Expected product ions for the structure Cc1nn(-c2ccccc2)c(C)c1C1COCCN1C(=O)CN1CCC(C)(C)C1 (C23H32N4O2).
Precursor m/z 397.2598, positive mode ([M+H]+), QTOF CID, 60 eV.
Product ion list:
{"m_z": [70.0653,77.0385,83.0854,112.1123,118.0654,185.1074,215.1185],
 "RelativeIntensity": [0.052,0.021,0.032,1.000,0.092,0.024,0.084],
 "assignment": ["C4H8N+","C6H5+","C6H11+","C7H14N+","","C12H13N2+","C13H15N2O+"]}
